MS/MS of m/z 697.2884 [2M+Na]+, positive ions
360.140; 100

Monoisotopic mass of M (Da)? 337.1501
Formula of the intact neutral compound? C15H22F3NO4
Give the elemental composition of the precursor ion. C30H44F6N2NaO8+
Number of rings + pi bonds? 4
Which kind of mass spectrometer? Bruker timsTOF Pro 2
Energy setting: 20 eV
CCS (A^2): 243.7
